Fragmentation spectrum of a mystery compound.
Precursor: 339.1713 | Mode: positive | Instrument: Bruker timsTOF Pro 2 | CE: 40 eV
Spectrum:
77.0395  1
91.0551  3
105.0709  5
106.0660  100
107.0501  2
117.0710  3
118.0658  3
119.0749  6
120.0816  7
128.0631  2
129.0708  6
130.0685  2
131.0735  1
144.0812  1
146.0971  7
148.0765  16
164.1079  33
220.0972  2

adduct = [M+H]+
formula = C20H22N2O3
groups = amide; benzene ring; morpholine
smiles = c1ccccc1C1CN(C(=O)Cc2ccc(NC(C)=O)cc2)CCO1
